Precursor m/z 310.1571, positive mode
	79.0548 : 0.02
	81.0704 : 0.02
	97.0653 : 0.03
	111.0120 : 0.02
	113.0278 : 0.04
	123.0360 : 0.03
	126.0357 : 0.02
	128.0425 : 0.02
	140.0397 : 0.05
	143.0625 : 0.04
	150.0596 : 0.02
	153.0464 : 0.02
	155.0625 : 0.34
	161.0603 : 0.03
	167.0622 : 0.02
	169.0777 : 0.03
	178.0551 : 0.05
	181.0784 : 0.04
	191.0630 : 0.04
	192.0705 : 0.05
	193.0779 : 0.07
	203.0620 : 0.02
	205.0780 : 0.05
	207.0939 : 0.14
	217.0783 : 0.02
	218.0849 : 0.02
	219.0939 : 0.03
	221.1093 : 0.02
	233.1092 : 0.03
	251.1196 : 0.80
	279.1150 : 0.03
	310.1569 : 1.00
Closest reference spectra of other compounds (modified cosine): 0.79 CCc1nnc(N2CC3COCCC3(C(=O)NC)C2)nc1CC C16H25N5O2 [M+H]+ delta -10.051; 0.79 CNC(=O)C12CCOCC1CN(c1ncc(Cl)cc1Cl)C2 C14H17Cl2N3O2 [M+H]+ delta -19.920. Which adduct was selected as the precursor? [M+H]+. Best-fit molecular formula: C15H20FN3O3. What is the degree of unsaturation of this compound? 7. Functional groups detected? amide; methoxy; pyridine; pyrrolidine; aryl fluoride. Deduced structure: CNC(=O)C12CCOCC1CN(c1nc(OC)ccc1F)C2. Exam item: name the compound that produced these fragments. (3aR,7aR)-2-(3-fluoro-6-methoxypyridin-2-yl)-N-methyl-octahydropyrano[3,4-c]pyrrole-7a-carboxamide. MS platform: Bruker timsTOF Pro 2. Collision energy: 20/40/60 eV combined. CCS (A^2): 166.6.
